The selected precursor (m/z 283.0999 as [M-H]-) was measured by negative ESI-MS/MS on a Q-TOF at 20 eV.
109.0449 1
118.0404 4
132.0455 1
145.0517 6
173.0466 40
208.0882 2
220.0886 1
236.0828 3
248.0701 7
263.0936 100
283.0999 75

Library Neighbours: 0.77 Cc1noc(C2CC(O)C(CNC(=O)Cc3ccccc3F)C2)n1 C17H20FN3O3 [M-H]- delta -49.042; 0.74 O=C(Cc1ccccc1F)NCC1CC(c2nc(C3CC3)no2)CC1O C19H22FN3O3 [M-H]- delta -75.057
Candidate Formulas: C15H13FN4O (-0.6 ppm), C15H21FS2 (+1.1 ppm), C18H12N4 (+3.4 ppm); 31 CHNOPSFCl formulas within 10 ppm
Formula: C15H13FN4O
Groups: amide; benzene ring; pyridine; imidazole; aryl fluoride
Smiles: Cc1cccc(C(=O)NCc2nc3cccnc3[nH]2)c1F
Name: 2-fluoro-N-({3H-imidazo[4,5-b]pyridin-2-yl}methyl)-3-methylbenzamide
